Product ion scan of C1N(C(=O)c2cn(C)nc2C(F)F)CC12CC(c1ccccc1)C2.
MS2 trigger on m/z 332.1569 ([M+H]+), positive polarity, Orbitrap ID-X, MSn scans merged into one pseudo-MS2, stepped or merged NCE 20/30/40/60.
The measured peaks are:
1) (65.0385 10)
2) (79.0540 5)
3) (84.0805 5)
4) (91.0540 47)
5) (115.0540 13)
6) (120.0555 18)
7) (123.0551 8)
8) (128.0619 23)
9) (129.0697 36)
10) (136.0504 10)
11) (141.0457 12)
12) (142.0776 9)
13) (150.0659 8)
14) (155.0853 6)
15) (157.1009 7)
16) (159.0363 10)
17) (168.0567 14)
18) (208.0791 5)
19) (312.1507 100)
20) (332.1570 42)
